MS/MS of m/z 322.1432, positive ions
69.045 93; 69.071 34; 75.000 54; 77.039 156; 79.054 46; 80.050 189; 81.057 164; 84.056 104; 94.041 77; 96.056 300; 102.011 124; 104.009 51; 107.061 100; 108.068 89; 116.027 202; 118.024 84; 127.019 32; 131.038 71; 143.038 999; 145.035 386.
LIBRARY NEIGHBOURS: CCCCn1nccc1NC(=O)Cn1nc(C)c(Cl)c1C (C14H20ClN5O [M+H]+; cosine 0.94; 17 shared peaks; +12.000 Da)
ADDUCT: [M+H]+
NEUTRAL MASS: 321.1356
FORMULA: C15H20ClN5O
SMILES: Cc1nn(CC(=O)Nc2ccnn2C(C)C2CC2)c(C)c1Cl
INSTRUMENT: Bruker timsTOF Pro 2
COLLISION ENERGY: 60 eV
CCS: 173.9
